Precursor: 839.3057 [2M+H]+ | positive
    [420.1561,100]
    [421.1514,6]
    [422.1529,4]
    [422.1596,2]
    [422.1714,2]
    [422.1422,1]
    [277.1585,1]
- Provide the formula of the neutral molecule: C18H24F3N3O3S
- Instrument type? Bruker timsTOF Pro 2
- Collision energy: 40 eV
- CCS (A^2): 284.9
